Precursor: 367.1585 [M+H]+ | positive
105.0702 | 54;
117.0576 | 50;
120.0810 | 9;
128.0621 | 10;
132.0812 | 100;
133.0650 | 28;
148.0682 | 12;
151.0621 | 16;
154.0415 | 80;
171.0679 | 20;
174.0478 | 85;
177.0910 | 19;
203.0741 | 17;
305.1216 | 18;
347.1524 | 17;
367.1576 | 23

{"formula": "C17H20F2N4O3", "precursor_ion": "C17H21F2N4O3+", "fragments": "305.1216 C15H15F2N4O+; 177.0910 C11H13O2+; 174.0478 C6H6F2N3O+; 171.0679 C6H8FN4O+; 154.0415 C6H5FN3O+; 133.0650 C9H9O+; 132.0812 C9H10N+; 105.0702 C8H9+", "groups": "urea; benzene ring; pyrazole", "smiles": "Cn1cc(NC(=O)NCC2(c3ccccc3)COCCO2)c(C(F)F)n1", "instrument": "Bruker timsTOF Pro 2", "collision_energy": "20/40/60 eV combined", "ccs": "180.8"}
